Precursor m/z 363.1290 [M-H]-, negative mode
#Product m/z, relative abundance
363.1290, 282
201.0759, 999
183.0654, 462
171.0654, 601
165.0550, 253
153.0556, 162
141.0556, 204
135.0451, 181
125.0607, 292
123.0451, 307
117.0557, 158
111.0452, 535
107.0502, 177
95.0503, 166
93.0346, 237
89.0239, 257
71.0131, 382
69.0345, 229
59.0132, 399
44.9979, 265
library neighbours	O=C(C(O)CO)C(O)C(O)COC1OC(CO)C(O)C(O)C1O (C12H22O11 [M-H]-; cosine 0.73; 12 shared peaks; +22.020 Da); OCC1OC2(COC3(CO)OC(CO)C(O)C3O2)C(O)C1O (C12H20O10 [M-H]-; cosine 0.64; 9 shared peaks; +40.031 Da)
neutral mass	364.1369
formula	C15H24O10
fragments	201.0759 C9H13O5-; 183.0654 C9H11O4-; 171.0654 C8H11O4-; 111.0452 C6H7O2-; 59.0132 C2H3O2-
neutral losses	C6H10O5 (an anhydrohexose) to 201.0759, C6H12O6 (a hexose) to 183.0654
diagnostic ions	59.0132 = acetate or sugar cross-ring ion
class	Organic oxygen compounds > Organooxygen compounds
smiles	OCC1OC(OC2OCCC3C(O)C4OC4(CO)C23)C(O)C(O)C1O
name	Dihydrocatalpol
instrument	Orbitrap ID-X, MSn scans merged into one pseudo-MS2
collision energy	stepped or merged NCE 15/20/40/60
